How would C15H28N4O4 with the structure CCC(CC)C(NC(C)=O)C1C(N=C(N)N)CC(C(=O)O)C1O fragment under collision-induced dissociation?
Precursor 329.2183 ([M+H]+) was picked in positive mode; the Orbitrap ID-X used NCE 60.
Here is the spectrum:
55.0540 17
58.0649 9
60.0442 17
60.0554 12
79.0539 7
83.0852 10
93.0695 5
100.1118 100
105.0696 6
142.1225 7
147.1167 8
210.1490 4
